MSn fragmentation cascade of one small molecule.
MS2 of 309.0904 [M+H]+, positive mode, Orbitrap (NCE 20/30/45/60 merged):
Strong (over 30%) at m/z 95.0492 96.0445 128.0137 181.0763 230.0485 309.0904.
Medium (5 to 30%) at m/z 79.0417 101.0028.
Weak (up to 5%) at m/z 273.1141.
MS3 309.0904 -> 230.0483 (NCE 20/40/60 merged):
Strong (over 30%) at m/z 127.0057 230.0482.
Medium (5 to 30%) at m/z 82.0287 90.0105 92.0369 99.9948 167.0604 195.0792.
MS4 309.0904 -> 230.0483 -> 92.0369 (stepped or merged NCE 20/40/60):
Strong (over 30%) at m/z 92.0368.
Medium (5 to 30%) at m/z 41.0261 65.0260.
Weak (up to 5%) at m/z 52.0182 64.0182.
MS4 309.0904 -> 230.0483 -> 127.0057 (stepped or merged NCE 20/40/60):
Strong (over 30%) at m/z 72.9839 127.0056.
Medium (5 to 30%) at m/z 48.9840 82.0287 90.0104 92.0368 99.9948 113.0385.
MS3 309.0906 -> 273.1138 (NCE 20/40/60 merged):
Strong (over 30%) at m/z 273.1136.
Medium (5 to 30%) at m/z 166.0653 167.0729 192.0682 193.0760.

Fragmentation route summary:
C17H14ClN4+ -(C5H5N)-> C12H9ClN3+ -(C7H5ClN)-> C5H4N2+
C17H14ClN4+ -(C5H5N)-> C12H9ClN3+ -(C7H5N)-> C5H4ClN2+
C17H14ClN4+ -(ClH)-> C17H13N4+
Determine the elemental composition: C17H13ClN4. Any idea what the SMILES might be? Clc1ccc(NN=C(c2ccccc2)c2ccccn2)nc1. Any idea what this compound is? JIB 04.
